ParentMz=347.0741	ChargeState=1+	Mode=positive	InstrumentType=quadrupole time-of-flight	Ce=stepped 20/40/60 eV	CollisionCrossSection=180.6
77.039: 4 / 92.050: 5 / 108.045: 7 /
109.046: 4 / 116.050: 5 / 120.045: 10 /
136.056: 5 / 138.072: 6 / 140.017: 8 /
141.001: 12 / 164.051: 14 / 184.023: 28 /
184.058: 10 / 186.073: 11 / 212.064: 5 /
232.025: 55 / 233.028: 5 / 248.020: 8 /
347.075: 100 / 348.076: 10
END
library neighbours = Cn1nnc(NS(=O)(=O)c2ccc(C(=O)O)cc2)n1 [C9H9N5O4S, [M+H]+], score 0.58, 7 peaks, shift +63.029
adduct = [M+H]+
formula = C11H12F2N6O3S
groups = amide; sulfonamide; benzene ring
smiles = Cn1nnc(NS(=O)(=O)c2ccc(NC(=O)C(C)(F)F)cc2)n1
name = 2,2-difluoro-N-{4-[(2-methyl-2H-1,2,3,4-tetrazol-5-yl)sulfamoyl]phenyl}propanamide
